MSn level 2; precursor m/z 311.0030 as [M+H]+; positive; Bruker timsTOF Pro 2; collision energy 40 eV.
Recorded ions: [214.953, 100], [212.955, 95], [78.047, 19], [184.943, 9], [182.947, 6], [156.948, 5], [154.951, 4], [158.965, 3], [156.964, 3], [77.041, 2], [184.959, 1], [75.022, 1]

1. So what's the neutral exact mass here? 309.9953
2. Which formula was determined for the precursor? C12H12BrN2O3+
3. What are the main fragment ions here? 212.955 C8H6BrO2+, 182.947 C7H4BrO+, 154.951 C6H4Br+, 78.047 C6H6+
4. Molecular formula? C12H11BrN2O3
5. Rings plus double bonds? 8
6. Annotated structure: C#CCNC(=O)NCc1cc(Br)c2c(c1)OCO2
